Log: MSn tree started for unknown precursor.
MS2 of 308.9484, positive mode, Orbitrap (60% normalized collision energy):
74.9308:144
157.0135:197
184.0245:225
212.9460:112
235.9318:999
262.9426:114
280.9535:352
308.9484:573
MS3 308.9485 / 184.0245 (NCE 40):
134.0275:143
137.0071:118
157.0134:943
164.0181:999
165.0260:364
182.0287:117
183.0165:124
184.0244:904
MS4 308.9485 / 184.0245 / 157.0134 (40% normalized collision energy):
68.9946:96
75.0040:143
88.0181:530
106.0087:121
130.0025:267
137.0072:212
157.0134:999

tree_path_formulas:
C9H5BrF3N2O2+, minus CH2BrO2 gives C8H3F3N2+, minus CHN gives C7H2F3N+
1. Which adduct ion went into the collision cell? [M+H]+
2. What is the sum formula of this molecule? C9H4BrF3N2O2
3. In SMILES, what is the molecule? O=C(O)c1cn2cc(Br)cc(C(F)(F)F)c2n1
